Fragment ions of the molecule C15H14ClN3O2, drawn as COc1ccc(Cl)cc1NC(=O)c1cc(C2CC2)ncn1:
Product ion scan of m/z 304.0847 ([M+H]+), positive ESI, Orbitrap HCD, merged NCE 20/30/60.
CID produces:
65.0382=29%
92.0490=39% <C6H6N+>
119.0606=18% <C7H7N2+>
286.0751=72% <C15H13ClN3O+>
304.0853=100% <C15H15ClN3O2+>
